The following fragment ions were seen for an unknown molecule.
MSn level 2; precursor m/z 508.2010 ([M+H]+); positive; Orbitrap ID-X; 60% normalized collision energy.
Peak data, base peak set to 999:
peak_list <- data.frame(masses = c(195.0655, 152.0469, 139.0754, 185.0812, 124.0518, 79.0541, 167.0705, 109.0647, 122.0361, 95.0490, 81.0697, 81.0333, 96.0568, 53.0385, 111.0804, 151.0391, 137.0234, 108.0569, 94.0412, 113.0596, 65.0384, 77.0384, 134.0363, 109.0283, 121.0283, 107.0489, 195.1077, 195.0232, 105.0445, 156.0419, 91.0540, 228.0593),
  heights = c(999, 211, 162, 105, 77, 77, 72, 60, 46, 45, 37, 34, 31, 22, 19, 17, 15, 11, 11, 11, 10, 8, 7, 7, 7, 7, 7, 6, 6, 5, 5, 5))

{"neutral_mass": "507.1940", "precursor_ion": "C26H30N5O4S+", "fragments": "195.0655 C10H11O4+, 167.0705 C9H11O3+, 152.0469 C8H8O3+, 139.0754 C8H11O2+, 124.0518 C7H8O2+, 122.0361 C7H6O2+, 109.0647 C7H9O+, 79.0541 C6H7+", "formula": "C26H29N5O4S", "rdbe": "15", "groups": "amide; methoxy; secondary amine; tertiary amine; benzene ring; piperazine; imidazole", "smiles": "COc1cc(C(=O)Nc2ccccc2-c2cn3c(CN4CCNCC4)csc3n2)cc(OC)c1OC"}
